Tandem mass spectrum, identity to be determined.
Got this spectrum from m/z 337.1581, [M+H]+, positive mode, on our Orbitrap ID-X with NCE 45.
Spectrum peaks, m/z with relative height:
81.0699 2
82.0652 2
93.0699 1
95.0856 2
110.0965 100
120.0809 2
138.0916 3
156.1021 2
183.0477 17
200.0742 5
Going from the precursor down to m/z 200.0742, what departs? C8H11NO
Molecular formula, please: C17H24N2O3S
How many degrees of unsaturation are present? 7
Anyone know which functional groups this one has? amide; secondary amine; benzene ring; pyrrolidine
Can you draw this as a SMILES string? CS(=O)(=O)c1ccccc1CCNC(=O)C12CCCC1NCC2
